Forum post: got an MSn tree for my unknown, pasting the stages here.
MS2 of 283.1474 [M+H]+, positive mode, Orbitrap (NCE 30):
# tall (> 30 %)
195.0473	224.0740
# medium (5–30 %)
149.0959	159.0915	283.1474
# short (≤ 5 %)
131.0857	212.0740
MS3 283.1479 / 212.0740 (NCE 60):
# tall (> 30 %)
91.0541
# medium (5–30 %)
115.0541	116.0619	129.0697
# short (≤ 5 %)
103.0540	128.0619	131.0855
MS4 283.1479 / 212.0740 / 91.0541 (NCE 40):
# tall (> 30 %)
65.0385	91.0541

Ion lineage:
C14H23N2O2S+, minus C4H9N gives C10H14NO2S+, minus C3H7NO2S gives C7H7+
{"formula": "C14H22N2O2S", "smiles": "CC(N)CCNS(=O)(=O)c1ccc2c(c1)CCCC2"}
